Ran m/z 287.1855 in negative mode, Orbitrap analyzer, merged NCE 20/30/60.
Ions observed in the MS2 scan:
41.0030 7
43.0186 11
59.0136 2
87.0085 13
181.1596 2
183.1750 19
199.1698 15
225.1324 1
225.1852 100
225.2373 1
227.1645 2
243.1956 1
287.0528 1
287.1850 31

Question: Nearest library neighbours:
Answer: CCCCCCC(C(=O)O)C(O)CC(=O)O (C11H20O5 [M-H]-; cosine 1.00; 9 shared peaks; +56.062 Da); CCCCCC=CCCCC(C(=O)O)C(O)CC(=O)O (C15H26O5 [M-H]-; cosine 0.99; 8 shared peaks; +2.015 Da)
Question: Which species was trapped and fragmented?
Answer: [M-H]-
Question: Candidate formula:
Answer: C15H28O5
Question: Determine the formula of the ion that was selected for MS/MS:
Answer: C15H27O5-
Question: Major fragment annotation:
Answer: 225.1852 C14H25O2-; 199.1698 C12H23O2-; 183.1750 C12H23O-; 87.0085 C3H3O3-; 43.0186 C2H3O-; 41.0030 C2HO-
Question: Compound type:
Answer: Fatty Acyls / Fatty acids and conjugates
Question: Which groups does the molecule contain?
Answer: carboxylic acid; alcohol; long alkyl chain
Question: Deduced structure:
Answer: CCCCCCCCCCC(C(=O)O)C(O)CC(=O)O
Question: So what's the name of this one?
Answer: 2-decyl-3-hydroxypentanedioic acid
